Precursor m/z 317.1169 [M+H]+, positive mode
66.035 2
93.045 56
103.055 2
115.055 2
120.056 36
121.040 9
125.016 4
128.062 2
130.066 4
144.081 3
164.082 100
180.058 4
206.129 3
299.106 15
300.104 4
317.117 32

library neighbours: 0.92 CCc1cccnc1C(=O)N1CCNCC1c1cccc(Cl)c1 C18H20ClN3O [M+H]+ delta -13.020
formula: C16H17ClN4O
fragments: 164.082 C8H10N3O+, 120.056 C6H6N3+, 93.045 C5H5N2+
smiles: Nc1cccc(C(=O)N2CCNCC2c2ccccc2Cl)n1
name: 6-[2-(2-chlorophenyl)piperazine-1-carbonyl]pyridin-2-amine
instrument: Bruker timsTOF Pro 2
collision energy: 20/40/60 eV combined
ccs: 172.9
